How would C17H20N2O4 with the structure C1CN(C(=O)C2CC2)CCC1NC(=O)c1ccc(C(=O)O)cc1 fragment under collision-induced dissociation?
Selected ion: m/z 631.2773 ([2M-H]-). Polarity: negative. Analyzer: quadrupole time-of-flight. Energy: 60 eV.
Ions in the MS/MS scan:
271.1453 (100), 315.1343 (25), 137.0719 (9), 174.0921 (7), 203.1195 (5), 120.0450 (4), 84.0452 (2)
Ion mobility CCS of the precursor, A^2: 262.2
